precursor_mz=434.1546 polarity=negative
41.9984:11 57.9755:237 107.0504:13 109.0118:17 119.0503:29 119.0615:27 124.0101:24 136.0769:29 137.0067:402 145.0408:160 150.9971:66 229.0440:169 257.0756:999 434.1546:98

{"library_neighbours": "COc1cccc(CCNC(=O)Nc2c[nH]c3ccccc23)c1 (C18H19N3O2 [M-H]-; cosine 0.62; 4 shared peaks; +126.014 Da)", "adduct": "[M-H]-", "formula": "C24H25N3O3S", "fragments": "257.0756 C14H13N2OS-, 229.0440 C12H9N2OS-, 150.9971 C6H3N2OS-", "smiles": "c1ccc(C(=O)Nc2nc3c(s2)CCCC3C(=O)NCCc2ccccc2OC)cc1", "instrument": "Orbitrap ID-X, MSn scans merged into one pseudo-MS2", "collision_energy": "NCE 20/40/45/60 merged"}
